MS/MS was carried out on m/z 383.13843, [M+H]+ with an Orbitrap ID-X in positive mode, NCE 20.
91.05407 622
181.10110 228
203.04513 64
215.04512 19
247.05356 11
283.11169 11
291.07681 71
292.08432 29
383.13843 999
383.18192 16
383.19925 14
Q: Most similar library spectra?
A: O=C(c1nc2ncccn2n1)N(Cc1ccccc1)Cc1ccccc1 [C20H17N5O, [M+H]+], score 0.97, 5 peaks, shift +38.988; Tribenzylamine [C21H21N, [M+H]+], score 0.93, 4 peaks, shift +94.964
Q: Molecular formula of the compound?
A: C24H18N2O3
Q: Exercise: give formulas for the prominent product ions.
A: 291.07681 C17H11N2O3+; 203.04513 C10H7N2O3+; 91.05407 C7H7+
Q: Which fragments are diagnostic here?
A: 91.05407 = benzyl/tropylium
Q: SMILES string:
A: N#Cc1c[nH]c2cc(OCc3ccccc3)c(OCc3ccccc3)cc2c1=O
